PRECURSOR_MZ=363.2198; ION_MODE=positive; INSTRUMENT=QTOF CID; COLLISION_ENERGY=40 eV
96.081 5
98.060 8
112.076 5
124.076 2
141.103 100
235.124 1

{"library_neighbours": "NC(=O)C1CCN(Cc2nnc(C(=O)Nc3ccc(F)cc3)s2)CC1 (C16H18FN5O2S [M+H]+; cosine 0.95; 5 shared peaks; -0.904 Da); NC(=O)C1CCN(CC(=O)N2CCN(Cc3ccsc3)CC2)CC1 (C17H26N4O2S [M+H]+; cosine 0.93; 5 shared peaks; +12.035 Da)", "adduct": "[M+H]+", "neutral_mass": "362.2118", "formula": "C19H27FN4O2", "fragments": "141.103 C7H13N2O+, 112.076 C6H10NO+, 98.060 C5H8NO+, 96.081 C6H10N+", "rdbe": "8", "groups": "amide, tertiary amine, aniline nitrogen, benzene ring, piperidine, piperazine, aryl fluoride", "smiles": "NC(=O)C1CCN(CCC(=O)N2CCN(c3ccc(F)cc3)CC2)CC1"}
